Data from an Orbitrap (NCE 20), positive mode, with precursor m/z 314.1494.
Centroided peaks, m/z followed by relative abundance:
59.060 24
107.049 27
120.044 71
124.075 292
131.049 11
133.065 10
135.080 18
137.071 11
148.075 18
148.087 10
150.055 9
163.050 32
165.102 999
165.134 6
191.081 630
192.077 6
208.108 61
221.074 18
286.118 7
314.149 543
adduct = [M+H]+
neutral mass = 313.1426
precursor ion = C17H20N3O3+
formula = C17H19N3O3
groups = methoxy; urea; benzene ring
smiles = CCOc1ccccc1C=NNC(=O)Nc1ccc(OC)cc1
